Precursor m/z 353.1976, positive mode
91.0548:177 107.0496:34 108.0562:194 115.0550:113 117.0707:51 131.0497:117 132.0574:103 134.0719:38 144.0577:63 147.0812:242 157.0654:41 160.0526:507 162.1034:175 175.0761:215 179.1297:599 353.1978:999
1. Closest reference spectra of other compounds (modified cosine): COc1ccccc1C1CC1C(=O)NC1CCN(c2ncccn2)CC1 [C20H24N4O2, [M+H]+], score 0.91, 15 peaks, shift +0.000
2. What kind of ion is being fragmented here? [M+H]+
3. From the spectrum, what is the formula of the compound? C20H24N4O2
4. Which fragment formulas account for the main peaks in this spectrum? 179.1297 C9H15N4+, 175.0761 C11H11O2+, 160.0526 C8H6N3O+, 147.0812 C10H11O+, 108.0562 C5H6N3+
5. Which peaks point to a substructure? 91.0548 = benzyl/tropylium
6. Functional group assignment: amide; methoxy; benzene ring; piperidine
7. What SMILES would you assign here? COc1ccccc1C1CC1C(=O)NC1CCN(c2cccnn2)CC1
8. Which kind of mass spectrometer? Bruker timsTOF Pro 2
9. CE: stepped 20/40/60 eV
10. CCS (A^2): 186.1
